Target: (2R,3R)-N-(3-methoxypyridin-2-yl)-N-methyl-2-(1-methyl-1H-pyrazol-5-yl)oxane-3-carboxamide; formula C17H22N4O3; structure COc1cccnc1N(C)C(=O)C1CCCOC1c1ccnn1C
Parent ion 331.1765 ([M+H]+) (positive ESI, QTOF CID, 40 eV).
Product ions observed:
m/z (Th): 78.0340,94.0652,95.0606,106.0653,108.0448,119.0614,121.0764,124.0634,132.0684,133.0760,137.0713,139.0869,147.0555,147.0921,149.0708,150.0426,165.0661,175.0867,193.0977,231.1239
Int.: 55.6,13.9,37.1,18.4,26.2,16.0,84.6,53.9,16.7,18.7,14.9,100.0,18.4,57.5,15.9,22.0,94.0,29.2,53.6,19.6
CCS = 175.1
